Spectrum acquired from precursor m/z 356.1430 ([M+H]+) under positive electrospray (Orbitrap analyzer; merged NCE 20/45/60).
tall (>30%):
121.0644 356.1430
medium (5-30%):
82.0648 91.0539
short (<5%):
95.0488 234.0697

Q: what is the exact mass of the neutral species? 355.1354. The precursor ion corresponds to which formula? C19H22N3O2S+. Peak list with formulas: 121.0644 C8H9O+; 91.0539 C7H7+; 82.0648 C5H8N+. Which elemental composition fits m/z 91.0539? C7H7+. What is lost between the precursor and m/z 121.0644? C11H13N3OS. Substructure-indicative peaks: 91.0539 = benzyl/tropylium. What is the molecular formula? C19H21N3O2S. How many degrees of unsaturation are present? 11. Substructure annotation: methoxy, tertiary amine, benzene ring, piperidine, thiophene. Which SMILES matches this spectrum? COc1cccc(CN2CCC(c3nnc(-c4ccsc4)o3)CC2)c1.
